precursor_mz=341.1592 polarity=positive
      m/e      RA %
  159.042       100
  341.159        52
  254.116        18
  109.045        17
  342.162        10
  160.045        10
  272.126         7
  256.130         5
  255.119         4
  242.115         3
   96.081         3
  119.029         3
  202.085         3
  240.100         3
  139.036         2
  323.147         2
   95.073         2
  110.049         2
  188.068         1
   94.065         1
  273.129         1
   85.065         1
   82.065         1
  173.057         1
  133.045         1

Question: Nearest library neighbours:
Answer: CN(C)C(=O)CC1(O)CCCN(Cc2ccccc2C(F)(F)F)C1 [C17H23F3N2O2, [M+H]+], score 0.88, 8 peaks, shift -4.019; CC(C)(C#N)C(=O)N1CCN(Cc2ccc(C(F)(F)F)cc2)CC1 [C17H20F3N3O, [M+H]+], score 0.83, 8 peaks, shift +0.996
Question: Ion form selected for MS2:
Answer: [M+H]+
Question: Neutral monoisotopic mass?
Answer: 340.1511
Question: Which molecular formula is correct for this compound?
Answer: C16H19F3N4O
Question: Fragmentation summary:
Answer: 272.126 C14H17F3NO+; 256.130 C14H17F3N+; 254.116 C14H15F3N+; 159.042 C8H6F3+; 109.045 C7H6F+
Question: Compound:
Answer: 3-[(1H-1,2,3-triazol-1-yl)methyl]-1-{[3-(trifluoromethyl)phenyl]methyl}piperidin-3-ol
Question: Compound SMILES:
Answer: OC1(Cn2ccnn2)CCCN(Cc2cccc(C(F)(F)F)c2)C1
Question: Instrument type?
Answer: Bruker timsTOF Pro 2
Question: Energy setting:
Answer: 20/40/60 eV combined
Question: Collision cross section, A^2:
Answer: 173.8
